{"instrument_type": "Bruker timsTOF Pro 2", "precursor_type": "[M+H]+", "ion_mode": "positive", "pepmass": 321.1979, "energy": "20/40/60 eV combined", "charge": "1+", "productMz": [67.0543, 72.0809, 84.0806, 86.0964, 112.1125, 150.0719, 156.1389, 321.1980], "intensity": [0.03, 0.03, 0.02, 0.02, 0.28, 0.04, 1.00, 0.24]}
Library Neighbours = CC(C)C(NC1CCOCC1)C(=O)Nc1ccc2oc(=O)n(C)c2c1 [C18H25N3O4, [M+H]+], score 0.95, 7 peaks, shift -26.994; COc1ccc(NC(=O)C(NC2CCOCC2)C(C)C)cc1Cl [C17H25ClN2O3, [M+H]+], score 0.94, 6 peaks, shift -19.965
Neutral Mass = 320.1900
Formula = C18H25FN2O2
Diagnostic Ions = 72.0809 = valine immonium
Smiles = CC(C)C(NC1CCOCC1)C(=O)N1CCc2ccc(F)cc21
